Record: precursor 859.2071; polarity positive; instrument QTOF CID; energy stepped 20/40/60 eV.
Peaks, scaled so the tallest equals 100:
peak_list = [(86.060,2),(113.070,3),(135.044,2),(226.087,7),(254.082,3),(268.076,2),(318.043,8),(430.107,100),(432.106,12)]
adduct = [2M+H]+
formula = C20H19N3O6S
smiles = Cc1c(C)noc1NS(=O)(=O)c1ccc(NC(=O)C2COc3ccccc3O2)cc1
name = N-{4-[(3,4-dimethyl-1,2-oxazol-5-yl)sulfamoyl]phenyl}-2,3-dihydro-1,4-benzodioxine-2-carboxamide
